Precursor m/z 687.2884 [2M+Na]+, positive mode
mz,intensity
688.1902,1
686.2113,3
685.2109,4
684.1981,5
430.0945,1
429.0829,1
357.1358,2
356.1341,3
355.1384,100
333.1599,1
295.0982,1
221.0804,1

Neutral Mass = 332.1485
Formula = C16H20N4O4
Rdbe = 9
Smiles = CC(C)c1nnc(C2CN(C(=O)COc3cccnc3)CCO2)o1
Instrument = Bruker timsTOF Pro 2
Collision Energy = 20 eV
Ccs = 239.7
